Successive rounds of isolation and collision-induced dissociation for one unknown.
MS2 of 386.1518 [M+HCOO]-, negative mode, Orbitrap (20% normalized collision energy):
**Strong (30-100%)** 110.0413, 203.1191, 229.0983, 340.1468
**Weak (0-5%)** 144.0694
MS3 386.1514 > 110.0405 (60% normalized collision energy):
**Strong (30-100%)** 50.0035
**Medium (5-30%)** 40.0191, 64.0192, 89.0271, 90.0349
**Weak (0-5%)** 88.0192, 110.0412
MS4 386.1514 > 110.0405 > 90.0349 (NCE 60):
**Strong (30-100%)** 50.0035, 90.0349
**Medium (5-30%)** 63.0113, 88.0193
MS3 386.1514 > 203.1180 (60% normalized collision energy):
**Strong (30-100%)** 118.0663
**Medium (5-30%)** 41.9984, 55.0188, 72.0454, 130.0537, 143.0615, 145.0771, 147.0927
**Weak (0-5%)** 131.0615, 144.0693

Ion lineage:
C20H21FN3O4- -(C14H16N2O4)-> C6H5FN- -(FH)-> C6H4N-
C20H21FN3O4- -(C8H6FNO3)-> C12H15N2O-
Question: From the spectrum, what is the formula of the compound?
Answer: C19H20FN3O2
Question: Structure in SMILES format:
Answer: N(C(=O)Nc1ccc2c(c1)CN(C(=O)CC)CC2)c1ccccc1F
